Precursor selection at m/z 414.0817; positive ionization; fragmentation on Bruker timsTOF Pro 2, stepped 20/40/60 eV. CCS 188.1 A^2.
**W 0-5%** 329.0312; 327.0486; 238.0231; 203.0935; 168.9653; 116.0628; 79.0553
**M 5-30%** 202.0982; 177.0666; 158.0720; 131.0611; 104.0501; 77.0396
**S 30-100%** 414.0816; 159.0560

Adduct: [M+H]+
Neutral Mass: 413.0739
Diagnostic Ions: 77.0396 = phenyl
Formula: C20H20BrN3O2
Groups: amide; benzene ring; pyridine; morpholine; imidazole; aryl bromide
Smiles: Cc1ccn2cc(C(=O)N3CCOC(c4ccc(Br)cc4)C3C)nc2c1
Name: 2-(4-bromophenyl)-3-methyl-4-{7-methylimidazo[1,2-a]pyridine-2-carbonyl}morpholine
